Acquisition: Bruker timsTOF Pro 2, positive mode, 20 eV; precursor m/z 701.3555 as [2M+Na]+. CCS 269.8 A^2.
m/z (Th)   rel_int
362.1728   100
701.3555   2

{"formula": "C21H25NO3"}
